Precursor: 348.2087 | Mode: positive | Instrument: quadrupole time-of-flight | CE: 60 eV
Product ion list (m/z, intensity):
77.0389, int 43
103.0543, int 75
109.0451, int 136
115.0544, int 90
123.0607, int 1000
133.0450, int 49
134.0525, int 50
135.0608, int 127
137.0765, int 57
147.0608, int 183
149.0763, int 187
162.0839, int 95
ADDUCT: [M+H]+
NEUTRAL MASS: 347.2009
PRECURSOR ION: C19H27FN3O2+
FRAGMENTS: 149.0763 C10H10F+, 147.0608 C10H8F+, 135.0608 C9H8F+, 123.0607 C8H8F+, 109.0451 C7H6F+
DIAGNOSTIC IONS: 109.0451 = fluorobenzyl; 77.0389 = phenyl
FORMULA: C19H26FN3O2
RDBE: 8
GROUPS: lactam, urea, benzene ring, piperidine, aryl fluoride
SMILES: Fc1ccc(C2CCN(C(=O)NCC3(C)CCC(=O)N3)CC2)c(C)c1
